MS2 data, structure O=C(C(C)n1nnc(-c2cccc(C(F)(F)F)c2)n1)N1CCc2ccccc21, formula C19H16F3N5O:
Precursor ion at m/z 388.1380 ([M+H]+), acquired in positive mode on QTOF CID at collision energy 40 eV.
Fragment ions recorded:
strong (>30%): 118.0657 [C8H8N+] 128.0503 146.0608 [C9H8NO+] 146.0970 [C10H12N+] 172.0375
medium (5-30%): 91.0552 120.0818 131.0735 174.0921 [C11H12NO+] 213.0641 289.0956
weak (<5%): 101.0392 117.0576 129.0704 130.0664
CCS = 194.5
